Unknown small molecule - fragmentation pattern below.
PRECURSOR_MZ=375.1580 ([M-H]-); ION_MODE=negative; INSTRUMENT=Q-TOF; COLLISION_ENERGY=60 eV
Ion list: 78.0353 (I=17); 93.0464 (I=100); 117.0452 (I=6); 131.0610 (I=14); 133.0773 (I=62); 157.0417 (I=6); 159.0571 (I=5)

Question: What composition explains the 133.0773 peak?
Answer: C8H9N2-
Question: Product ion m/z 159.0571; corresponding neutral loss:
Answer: C11H12N4O
Question: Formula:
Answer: C20H20N6O2
Question: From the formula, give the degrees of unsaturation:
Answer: 14
Question: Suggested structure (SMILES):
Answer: CCc1c(C(=O)Nc2ccc3c(c2)N(C(N)=O)CC3)cnn1-c1ccccn1
